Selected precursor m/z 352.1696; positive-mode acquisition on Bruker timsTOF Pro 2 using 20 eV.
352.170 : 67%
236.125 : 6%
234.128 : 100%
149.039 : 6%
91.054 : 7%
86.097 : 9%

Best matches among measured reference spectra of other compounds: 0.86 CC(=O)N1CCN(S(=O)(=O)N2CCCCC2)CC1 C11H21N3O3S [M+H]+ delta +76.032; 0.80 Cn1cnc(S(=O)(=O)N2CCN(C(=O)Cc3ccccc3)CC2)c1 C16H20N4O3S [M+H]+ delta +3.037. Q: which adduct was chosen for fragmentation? [M+H]+. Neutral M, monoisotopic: 351.1617. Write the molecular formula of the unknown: C17H25N3O3S. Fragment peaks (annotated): 91.054 C7H7+, 86.097 C5H12N+. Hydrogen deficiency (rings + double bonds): 7. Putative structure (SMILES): O=C(Cc1ccccc1)N1CCN(S(=O)(=O)N2CCCCC2)CC1.
